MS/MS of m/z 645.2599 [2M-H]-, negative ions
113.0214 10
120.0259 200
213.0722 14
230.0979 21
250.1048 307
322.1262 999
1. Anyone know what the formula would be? C17H19F2NO3
2. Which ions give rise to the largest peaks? 322.1262 C17H18F2NO3-; 250.1048 C14H14F2NO-; 120.0259 C7H3FN-
3. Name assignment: 3-(1-{bicyclo[3.1.0]hexan-6-yl}-N-[(2,3-difluorophenyl)methyl]formamido)propanoic acid
4. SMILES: O=C(O)CCN(Cc1cccc(F)c1F)C(=O)C1C2CCCC21
5. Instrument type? Bruker timsTOF Pro 2
6. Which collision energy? stepped 20/40/60 eV
7. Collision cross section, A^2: 245.7
